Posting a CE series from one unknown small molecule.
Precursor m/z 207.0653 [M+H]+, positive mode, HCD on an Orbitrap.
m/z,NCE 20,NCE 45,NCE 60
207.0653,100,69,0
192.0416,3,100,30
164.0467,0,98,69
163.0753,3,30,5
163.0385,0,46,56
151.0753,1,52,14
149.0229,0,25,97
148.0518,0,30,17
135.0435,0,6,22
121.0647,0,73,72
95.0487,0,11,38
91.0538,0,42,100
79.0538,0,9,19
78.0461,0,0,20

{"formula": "C11H10O4", "np_class": "Shikimates and Phenylpropanoids / Coumarins / Simple coumarins", "smiles": "COc1cc(OC)c2ccc(=O)oc2c1", "name": "citropten", "main_family": "Rutaceae"}
